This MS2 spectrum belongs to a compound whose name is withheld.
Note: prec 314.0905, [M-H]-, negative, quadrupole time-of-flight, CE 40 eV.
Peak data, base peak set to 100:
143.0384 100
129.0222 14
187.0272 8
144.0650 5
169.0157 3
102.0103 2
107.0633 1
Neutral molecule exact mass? 315.0986. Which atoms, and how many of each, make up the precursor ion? C13H17ClN3O4-. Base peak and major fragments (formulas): 144.0650 C6H10NO3-, 143.0384 C6H8ClN2-, 129.0222 C5H6ClN2-. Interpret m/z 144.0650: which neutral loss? C7H7ClN2O. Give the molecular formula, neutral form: C13H18ClN3O4. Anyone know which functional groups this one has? carboxylic acid; amide; morpholine; pyrazole; aryl chloride. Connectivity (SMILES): Cc1nn(CC(=O)N2CCOC(CC(=O)O)C2)c(C)c1Cl.
